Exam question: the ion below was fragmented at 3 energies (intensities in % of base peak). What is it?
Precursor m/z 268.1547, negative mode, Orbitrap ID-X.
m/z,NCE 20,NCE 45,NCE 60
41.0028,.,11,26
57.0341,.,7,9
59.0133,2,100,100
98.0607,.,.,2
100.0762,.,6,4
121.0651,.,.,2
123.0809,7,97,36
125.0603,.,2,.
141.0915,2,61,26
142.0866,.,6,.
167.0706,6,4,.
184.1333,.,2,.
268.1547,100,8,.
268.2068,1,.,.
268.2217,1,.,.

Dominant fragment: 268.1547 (C14H22NO4-) at low energy, 59.0133 (C2H3O2-) at high energy.
adduct: [M-H]-
fragments: 141.0915 C8H13O2-; 123.0809 C8H11O-; 59.0133 C2H3O2-; 41.0028 C2HO-
formula: C14H23NO4
smiles: OC(=O)CC1(CC(=O)N2CCOCC2C)CCCC1
